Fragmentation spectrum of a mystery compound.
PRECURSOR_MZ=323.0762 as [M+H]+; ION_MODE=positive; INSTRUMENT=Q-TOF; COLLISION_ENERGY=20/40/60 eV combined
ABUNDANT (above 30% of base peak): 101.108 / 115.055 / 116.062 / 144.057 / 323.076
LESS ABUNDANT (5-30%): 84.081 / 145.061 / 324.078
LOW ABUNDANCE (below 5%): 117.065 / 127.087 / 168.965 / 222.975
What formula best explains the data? C15H19BrN2O
List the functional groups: amide; primary amine; benzene ring; pyrrolidine; aryl bromide
Compound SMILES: C1(c2ccc(Br)cc2)CC1C(=O)N1CCC(CN)C1
